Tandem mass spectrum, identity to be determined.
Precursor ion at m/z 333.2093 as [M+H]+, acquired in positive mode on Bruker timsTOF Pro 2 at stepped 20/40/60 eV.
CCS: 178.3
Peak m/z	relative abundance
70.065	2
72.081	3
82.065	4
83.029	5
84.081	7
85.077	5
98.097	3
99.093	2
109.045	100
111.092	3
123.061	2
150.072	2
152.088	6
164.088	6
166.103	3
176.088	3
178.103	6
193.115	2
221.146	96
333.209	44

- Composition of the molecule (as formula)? C18H25FN4O
- Substructures: tertiary amine; benzene ring; aryl fluoride
- Predicted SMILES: CCCc1noc(CN2CCCN(Cc3ccc(F)cc3)CC2)n1
